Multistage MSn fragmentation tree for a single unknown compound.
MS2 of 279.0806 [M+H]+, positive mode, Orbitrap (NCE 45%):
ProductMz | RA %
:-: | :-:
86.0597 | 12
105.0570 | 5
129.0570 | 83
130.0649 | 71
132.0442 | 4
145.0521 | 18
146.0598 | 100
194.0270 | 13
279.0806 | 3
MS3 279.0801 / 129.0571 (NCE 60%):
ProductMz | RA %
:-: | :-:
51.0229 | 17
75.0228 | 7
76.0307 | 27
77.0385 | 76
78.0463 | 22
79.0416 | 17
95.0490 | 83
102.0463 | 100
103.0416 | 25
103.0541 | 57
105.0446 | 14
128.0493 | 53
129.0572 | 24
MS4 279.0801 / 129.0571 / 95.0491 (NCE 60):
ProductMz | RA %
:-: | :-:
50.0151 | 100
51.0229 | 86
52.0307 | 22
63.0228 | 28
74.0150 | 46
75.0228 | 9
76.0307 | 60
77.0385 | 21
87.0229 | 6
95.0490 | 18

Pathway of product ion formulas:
C13H15N2O3S+, minus C4H8NO3S gives C9H7N+
1. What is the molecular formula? C13H14N2O3S
2. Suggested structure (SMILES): c12cccc(S(=O)(=O)N3CCOCC3)c1ccnc2
